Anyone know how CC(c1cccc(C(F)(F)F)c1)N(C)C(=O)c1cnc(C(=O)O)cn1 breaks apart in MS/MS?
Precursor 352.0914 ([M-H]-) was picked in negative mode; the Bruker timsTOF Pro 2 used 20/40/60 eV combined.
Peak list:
  {120.021, 195} = C5H2N3O-
  {135.044, 130}
  {228.065, 33} = C11H9F3NO-
  {308.102, 999} = C15H13F3N3O-
  {352.092, 113} = C16H13F3N3O3-
